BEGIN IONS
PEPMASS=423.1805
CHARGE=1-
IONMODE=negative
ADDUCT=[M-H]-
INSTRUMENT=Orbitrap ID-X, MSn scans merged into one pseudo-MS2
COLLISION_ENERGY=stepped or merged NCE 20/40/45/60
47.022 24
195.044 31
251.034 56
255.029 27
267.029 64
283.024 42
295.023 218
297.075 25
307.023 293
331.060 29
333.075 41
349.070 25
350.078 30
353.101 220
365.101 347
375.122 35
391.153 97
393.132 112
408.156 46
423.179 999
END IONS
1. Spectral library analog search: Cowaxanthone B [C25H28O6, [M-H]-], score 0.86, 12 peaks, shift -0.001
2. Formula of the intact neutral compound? C25H28O6
3. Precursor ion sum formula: C25H27O6-
4. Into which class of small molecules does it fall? Organoheterocyclic compounds > Benzopyrans > 1-benzopyrans
5. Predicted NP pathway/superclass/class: Shikimates and Phenylpropanoids; Xanthones; Plant xanthones
6. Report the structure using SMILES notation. COc1cc2oc3cc(O)c(OC)c(CC=C(C)C)c3c(=O)c2c(O)c1CC=C(C)C
7. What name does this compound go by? beta-Mangostin
8. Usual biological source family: Clusiaceae
